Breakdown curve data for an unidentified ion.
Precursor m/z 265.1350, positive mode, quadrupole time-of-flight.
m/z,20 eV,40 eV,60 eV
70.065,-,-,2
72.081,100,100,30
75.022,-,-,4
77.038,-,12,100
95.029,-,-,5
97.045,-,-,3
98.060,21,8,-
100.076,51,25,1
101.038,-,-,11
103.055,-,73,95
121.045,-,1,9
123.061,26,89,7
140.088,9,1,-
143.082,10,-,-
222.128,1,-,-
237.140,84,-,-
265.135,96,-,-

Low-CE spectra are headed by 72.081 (C4H10N+); high-CE spectra are headed by 77.038 (C6H5+).
Adduct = [M+H-NH3]+
Formula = C14H20FN3O2
Smiles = CC(C)(CNC(=O)NCCc1cccc(F)c1)C(N)=O
